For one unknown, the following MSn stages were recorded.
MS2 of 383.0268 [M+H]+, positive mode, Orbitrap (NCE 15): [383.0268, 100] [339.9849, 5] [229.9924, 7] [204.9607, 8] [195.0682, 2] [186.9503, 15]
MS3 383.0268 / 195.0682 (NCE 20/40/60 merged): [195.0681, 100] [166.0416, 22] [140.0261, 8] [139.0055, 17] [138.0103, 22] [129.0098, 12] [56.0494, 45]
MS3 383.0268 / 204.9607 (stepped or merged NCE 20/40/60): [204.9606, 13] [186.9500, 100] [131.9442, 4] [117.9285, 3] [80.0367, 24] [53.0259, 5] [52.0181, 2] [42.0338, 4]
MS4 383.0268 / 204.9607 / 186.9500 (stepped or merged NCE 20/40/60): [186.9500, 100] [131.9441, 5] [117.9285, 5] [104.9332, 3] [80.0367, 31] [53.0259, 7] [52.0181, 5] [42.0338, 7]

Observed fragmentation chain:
C15H17BrClN4O+, minus C5H5BrN2O gives C10H12ClN2+
1. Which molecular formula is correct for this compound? C15H16BrClN4O
2. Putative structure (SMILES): c1c(Cl)cccc1N1CCN(C(=O)c2nn(C)cc2Br)CC1
